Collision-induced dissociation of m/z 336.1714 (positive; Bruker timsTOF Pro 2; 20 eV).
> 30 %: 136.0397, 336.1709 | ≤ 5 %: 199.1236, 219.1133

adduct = [M+H]+
formula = C20H21N3O2
smiles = COc1ccc(C(=O)N2CCC(c3c[nH]c4ccccc34)CC2)cn1
